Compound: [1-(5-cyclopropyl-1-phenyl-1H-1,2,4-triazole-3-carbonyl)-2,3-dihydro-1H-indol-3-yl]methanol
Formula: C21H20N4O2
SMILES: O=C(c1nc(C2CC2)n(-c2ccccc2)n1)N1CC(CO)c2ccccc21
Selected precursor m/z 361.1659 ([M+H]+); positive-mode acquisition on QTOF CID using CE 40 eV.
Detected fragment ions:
strong (>30%): 212.0825 [C12H10N3O+]. medium (5-30%): 117.0451,132.0813 [C9H10N+]. weak (<5%): 77.0386 [C6H5+],89.0388 [C7H5+],117.0577 [C8H7N+],145.0400,176.0714 [C10H10NO2+].
CCS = 190.9
